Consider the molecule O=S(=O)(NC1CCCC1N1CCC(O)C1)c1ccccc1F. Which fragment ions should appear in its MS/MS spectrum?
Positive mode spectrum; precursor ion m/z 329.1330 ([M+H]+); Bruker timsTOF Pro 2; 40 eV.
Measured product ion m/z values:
	67.054/10 (C5H7+)
	70.065/9 (C4H8N+)
	86.060/5 (C4H8NO+)
	88.076/9 (C4H10NO+)
	95.029/33 (C6H4F+)
	111.024/8
	113.084/7 (C6H11NO+)
	123.036/8
	126.092/6 (C7H12NO+)
	136.112/14 (C9H14N+)
	154.123/60 (C9H16NO+)
	158.992/100 (C6H4FO2S+)
	160.988/5
	176.018/21 (C6H7FNO2S+)
	242.065/13 (C11H13FNO2S+)
	329.134/5 (C15H22FN2O3S+)
Collision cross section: 170.6
